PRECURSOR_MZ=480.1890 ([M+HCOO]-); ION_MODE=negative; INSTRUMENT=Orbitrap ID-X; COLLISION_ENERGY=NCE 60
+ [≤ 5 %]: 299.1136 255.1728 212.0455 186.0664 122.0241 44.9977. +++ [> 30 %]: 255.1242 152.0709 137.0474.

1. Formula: C23H25N5O4
2. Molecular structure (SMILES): COc1cc(NC(=O)Nc2cccc(-c3ccc(N4CCOCC4)nn3)c2)cc(OC)c1
3. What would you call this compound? 3-(3,5-DIMETHOXYPHENYL)-1-{3-[6-(MORPHOLIN-4-YL)PYRIDAZIN-3-YL]PHENYL}UREA
